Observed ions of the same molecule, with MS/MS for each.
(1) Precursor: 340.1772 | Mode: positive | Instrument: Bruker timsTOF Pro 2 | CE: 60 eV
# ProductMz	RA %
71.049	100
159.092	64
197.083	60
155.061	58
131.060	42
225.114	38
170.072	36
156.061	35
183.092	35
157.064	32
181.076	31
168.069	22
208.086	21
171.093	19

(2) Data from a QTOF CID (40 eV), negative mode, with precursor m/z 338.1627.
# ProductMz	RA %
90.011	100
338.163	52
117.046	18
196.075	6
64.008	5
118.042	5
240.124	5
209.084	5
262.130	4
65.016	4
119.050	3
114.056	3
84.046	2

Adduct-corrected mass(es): 339.1699 from 340.1772 as [M+H]+; 339.1700 from 338.1627 as [M-H]-.
What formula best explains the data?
C18H21N5O2
Fragment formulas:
from the [M+H]+ precursor, 225.114 C13H13N4+; 197.083 C11H9N4+; 170.072 C10H8N3+; 155.061 C10H7N2+; 71.049 C4H7O+
SMILES:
N#Cc1c(CCCNC(=O)C2CCCO2)nn(-c2ccccc2)c1N
